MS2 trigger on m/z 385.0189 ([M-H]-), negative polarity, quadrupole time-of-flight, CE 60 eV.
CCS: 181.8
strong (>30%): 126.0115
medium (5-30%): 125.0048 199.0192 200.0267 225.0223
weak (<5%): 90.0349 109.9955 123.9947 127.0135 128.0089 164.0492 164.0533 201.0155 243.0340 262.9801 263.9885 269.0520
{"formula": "C16H16Cl2N2O3S", "precursor_ion": "C16H15Cl2N2O3S-", "fragments": "126.0115 C6H5ClN-", "smiles": "CC(C)NC(=O)c1ccc(Cl)c(S(=O)(=O)Nc2ccc(Cl)cc2)c1"}
